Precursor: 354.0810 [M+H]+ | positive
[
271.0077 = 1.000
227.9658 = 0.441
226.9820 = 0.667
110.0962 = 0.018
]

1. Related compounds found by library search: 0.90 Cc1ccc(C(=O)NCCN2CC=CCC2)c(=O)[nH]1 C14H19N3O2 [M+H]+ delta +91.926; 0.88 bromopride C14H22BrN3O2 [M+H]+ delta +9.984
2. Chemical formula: C15H20BrN3O2
3. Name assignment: 5-bromo-1,6-dimethyl-2-oxo-N-[2-(1,2,3,6-tetrahydropyridin-1-yl)ethyl]-1,2-dihydropyridine-3-carboxamide
4. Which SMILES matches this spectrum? Cc1c(Br)cc(C(=O)NCCN2CC=CCC2)c(=O)n1C
5. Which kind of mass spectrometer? Bruker timsTOF Pro 2
6. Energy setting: 40 eV
7. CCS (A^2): 175.2
